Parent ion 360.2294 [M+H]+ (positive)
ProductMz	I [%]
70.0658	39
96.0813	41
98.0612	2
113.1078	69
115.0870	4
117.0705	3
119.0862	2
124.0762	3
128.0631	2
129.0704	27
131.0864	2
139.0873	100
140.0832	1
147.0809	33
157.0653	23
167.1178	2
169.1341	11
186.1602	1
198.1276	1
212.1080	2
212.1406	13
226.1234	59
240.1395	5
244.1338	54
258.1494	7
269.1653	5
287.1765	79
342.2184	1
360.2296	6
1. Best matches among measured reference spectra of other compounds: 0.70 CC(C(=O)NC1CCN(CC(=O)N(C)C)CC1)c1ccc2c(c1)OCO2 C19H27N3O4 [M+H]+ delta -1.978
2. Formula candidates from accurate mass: C15H32F3N3OS (+0.8 ppm), C10H30FN9O2S (-1.7 ppm), C11H31FN7O3P (+3.1 ppm), C20H29N3O3 (+3.4 ppm), C18H31F2N3S (+4.0 ppm); 27 CHNOPSFCl formulas within 10 ppm
3. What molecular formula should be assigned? C20H29N3O3
4. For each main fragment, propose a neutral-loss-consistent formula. 287.1765 C17H23N2O2+, 244.1338 C15H18NO2+, 226.1234 C15H16NO+, 139.0873 C7H11N2O+, 113.1078 C6H13N2+
5. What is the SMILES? CN(C)C(=O)CN1CCC(NC(=O)C2(O)CCc3ccccc3C2)CC1
6. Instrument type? Bruker timsTOF Pro 2
7. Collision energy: 40 eV
8. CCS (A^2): 192.5
